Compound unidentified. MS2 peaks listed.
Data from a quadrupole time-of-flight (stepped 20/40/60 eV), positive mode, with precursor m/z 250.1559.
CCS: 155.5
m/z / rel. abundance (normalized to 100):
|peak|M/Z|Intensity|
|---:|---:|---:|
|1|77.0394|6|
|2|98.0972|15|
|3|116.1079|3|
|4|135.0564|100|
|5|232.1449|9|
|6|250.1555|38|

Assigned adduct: [M+H]+. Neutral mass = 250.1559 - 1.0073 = 249.1486 Da.
Note: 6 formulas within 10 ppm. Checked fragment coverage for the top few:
C10H20FN3O3 -1.0 ppm, 20%
C11H24NO3P -3.0 ppm, 13%
C13H19N3O2 +3.6 ppm, 100%
C8H20ClN7 +7.0 ppm, 89%
The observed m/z 232.1449 matches C13H18N3O+, which is contained in C13H19N3O2 and absent from C8H20ClN7.
Looks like C13H19N3O2 is the answer: fragments fit, +3.6 ppm, RDBE 6.
What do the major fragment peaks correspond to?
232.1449 C13H18N3O+, loss of water (H2O)
135.0564 C7H7N2O+, loss of C6H13NO
98.0972 C6H12N+, loss of C7H8N2O2
77.0394 C6H5+, loss of C7H15N3O2
Annotated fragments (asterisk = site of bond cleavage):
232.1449 *C1CC(C)CN(C(=O)c2n[nH]c3c2CCC3)C1
135.0564 *C(=O)c1n[nH]c2c1CCC2
98.0972 *C1CC(C)CN(*)C1
Hit: 1-{1H,4H,5H,6H-cyclopenta[c]pyrazole-3-carbonyl}-5-methylpiperidin-3-ol, C13H19N3O2, n1[nH]c2c(c1C(=O)N1CC(C)CC(O)C1)CCC2
